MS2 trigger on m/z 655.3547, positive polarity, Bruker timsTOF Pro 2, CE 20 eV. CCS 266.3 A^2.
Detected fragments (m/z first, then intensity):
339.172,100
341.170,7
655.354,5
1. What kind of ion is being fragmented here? [2M+Na]+
2. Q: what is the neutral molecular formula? C15H28N2O3S
